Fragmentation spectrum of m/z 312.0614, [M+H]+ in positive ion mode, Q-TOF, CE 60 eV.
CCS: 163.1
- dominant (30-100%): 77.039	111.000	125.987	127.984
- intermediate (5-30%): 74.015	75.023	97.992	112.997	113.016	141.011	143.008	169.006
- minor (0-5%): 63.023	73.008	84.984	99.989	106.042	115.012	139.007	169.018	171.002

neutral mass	311.0536
formula	C12H13ClF3NO3
name	4-chloro-3-methoxy-N-methyl-N-(3,3,3-trifluoro-2-hydroxypropyl)benzamide
smiles	COc1cc(C(=O)N(C)CC(O)C(F)(F)F)ccc1Cl
